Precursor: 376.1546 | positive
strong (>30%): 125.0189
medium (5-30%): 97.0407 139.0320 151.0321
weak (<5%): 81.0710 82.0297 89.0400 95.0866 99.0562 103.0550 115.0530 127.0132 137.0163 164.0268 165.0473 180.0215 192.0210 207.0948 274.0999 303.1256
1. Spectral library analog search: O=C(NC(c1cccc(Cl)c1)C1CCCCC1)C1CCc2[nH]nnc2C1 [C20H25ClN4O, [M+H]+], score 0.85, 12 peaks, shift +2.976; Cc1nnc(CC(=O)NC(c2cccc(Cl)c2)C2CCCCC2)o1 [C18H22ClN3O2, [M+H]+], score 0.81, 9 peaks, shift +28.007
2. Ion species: [M+H]+
3. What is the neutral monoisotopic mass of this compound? 375.1462
4. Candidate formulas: C18H22ClN5O2 (+3.0 ppm), C16H18FN7O3 (+4.8 ppm), C21H20F3NO2 (+7.2 ppm), C12H27Cl2N5O4 (+8.8 ppm); 88 CHNOPSFCl formulas within 10 ppm
5. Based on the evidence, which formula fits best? C18H22ClN5O2
6. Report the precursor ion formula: C18H23ClN5O2+
7. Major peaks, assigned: 165.0473 C10H10Cl+, 164.0268 C9H7ClN+, 151.0321 C9H8Cl+, 139.0320 C8H8Cl+, 115.0530 C9H7+, 103.0550 C8H7+, 95.0866 C7H11+, 81.0710 C6H9+
8. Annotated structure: c1cc(Cl)cc(C2(CNC(=O)c3cn(CC(N)=O)nn3)CCCCC2)c1
9. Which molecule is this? 1-(carbamoylmethyl)-N-{[1-(3-chlorophenyl)cyclohexyl]methyl}-1H-1,2,3-triazole-4-carboxamide
10. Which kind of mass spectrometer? Bruker timsTOF Pro 2
11. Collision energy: 40 eV
12. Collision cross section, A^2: 190.7
